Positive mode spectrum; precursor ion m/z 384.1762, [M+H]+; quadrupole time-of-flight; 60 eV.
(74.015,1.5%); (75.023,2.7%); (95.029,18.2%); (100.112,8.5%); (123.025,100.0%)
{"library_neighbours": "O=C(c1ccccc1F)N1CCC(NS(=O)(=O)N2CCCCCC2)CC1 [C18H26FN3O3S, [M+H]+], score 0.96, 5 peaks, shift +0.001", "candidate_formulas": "C17H31ClFNO3S (-2.1 ppm), C18H26FN3O3S (+2.7 ppm), C29H21N (+4.0 ppm), C15H24F3N3O5 (+5.5 ppm), C12H25N5O9 (+9.6 ppm); 77 CHNOPSFCl formulas within 10 ppm", "formula": "C18H26FN3O3S", "smiles": "CC1CCCN(S(=O)(=O)NC2CCN(C(=O)c3ccccc3F)CC2)C1"}
